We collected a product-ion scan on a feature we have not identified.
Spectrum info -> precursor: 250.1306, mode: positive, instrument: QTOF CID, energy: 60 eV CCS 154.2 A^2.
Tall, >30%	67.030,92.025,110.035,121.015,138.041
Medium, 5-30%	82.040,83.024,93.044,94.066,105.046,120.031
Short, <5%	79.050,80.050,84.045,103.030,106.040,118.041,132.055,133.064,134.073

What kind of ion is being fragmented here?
[M+H]+
Which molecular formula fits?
C11H15N5O2
Report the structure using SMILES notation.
CCn1nnc2c(=O)n(CC3(O)CCC3)cnc21
